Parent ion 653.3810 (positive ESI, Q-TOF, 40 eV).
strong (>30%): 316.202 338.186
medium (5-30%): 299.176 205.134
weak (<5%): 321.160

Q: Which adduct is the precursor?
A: [2M+Na]+
Q: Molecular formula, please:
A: C18H25N3O2
Q: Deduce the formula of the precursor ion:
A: C36H50N6NaO4+
Q: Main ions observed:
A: 299.176 C18H23N2O2+; 205.134 C12H17N2O+
Q: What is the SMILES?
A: NC1CC(CC(=O)N2CCCN(C(=O)c3ccccc3)CC2)C1
